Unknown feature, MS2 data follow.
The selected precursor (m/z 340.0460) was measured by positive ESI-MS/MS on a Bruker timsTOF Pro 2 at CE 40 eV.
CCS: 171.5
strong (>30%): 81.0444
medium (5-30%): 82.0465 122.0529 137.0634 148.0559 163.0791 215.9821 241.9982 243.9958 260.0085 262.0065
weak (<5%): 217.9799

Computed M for [M+H]+: 340.0460 - 1.0073 = 339.0387
Allowing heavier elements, C14H15BrFN3O fits at +1.4 ppm (RDBE 8).
How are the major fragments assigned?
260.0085 C10H12BrFNO+, loss of C4H4N2
241.9982 C10H10BrFN+, loss of C4H6N2O
215.9821 C8H8BrFN+, loss of C6H8N2O
163.0791 C10H10FN+, loss of C4H6BrN2O
148.0559 C9H7FN+, loss of C5H9BrN2O
122.0529 C8H7F+, loss of C6H9BrN3O
81.0444 C4H5N2+, loss of C10H11BrFNO
Substructure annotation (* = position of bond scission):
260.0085 *N1CCOC(c2ccc(F)c(Br)c2)C1
81.0444 *Cc1c[nH]cn1
Identified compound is 2-(3-bromo-4-fluorophenyl)-4-[(1H-imidazol-4-yl)methyl]morpholine; C14H15BrFN3O; Fc1ccc(C2CN(Cc3c[nH]cn3)CCO2)cc1Br
Some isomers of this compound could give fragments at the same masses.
